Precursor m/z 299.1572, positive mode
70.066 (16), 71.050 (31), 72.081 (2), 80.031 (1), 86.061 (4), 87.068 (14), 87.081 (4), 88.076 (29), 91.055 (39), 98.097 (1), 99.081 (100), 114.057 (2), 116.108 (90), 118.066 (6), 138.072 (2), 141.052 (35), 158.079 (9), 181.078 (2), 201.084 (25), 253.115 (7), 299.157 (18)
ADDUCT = [M+H]+
CANDIDATE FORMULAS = C10H18N8O3 (-0.9 ppm), C12H21F3N2O3 (-1.7 ppm), C15H20F2N2O2 (+2.1 ppm), C12H24F2N2O2S (-9.2 ppm); 25 CHNOPSFCl formulas within 10 ppm
FORMULA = C15H20F2N2O2
FRAGMENTS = 141.052 C8H7F2+; 116.108 C6H14NO+; 99.081 C6H11O+; 88.076 C4H10NO+; 71.050 C4H7O+
SMILES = C1(C)(OCC)CC1NC(=O)NC(c1ccccc1)C(F)F
NAME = rac-1-(2,2-difluoro-1-phenylethyl)-3-[(1R,2S)-2-ethoxy-2-methylcyclopropyl]urea
INSTRUMENT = Bruker timsTOF Pro 2
COLLISION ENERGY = 20/40/60 eV combined
